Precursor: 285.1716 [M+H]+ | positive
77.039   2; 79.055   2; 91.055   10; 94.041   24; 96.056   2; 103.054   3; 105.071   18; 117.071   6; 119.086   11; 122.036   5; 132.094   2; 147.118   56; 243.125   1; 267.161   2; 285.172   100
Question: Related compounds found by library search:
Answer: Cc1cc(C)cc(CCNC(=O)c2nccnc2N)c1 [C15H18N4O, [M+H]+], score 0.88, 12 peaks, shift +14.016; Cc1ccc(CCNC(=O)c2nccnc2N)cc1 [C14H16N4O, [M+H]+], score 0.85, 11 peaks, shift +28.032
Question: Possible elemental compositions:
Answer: C16H20N4O (+2.2 ppm), C15H24O5 (+6.9 ppm), C13H26F2O2S (+7.6 ppm); 17 CHNOPSFCl formulas within 10 ppm
Question: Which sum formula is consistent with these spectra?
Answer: C16H20N4O
Question: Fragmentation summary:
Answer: 147.118 C11H15+; 105.071 C8H9+; 94.041 C4H4N3+
Question: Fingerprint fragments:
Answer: 91.055 = benzyl/tropylium, 77.039 = phenyl
Question: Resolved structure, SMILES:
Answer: CC(C)c1ccc(CCNC(=O)c2nccnc2N)cc1
Question: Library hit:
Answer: 3-amino-N-{2-[4-(propan-2-yl)phenyl]ethyl}pyrazine-2-carboxamide
Question: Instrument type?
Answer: Bruker timsTOF Pro 2
Question: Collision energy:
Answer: stepped 20/40/60 eV
Question: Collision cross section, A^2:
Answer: 175.5
